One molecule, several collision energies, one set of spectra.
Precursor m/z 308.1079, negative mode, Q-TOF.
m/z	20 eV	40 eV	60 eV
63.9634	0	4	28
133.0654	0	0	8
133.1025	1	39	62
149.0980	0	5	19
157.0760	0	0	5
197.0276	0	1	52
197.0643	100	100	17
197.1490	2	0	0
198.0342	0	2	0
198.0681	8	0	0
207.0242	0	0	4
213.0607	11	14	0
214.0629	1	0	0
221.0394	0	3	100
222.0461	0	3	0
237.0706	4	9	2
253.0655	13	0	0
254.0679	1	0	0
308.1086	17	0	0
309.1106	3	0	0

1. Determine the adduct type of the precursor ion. [M-H]-
2. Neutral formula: C14H19N3O3S
3. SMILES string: CCc1nonc1NS(=O)(=O)c1ccc(C(C)(C)C)cc1
